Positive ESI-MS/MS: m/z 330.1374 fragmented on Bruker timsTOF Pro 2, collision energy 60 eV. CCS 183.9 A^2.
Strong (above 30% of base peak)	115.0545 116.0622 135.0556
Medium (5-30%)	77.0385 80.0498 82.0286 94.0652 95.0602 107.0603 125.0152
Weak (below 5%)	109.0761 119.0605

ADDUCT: [M+H]+
FORMULA: C18H20ClN3O
SMILES: Cn1cc(C(=O)NC2CC2c2ccc(Cl)cc2)c(C2CCC2)n1
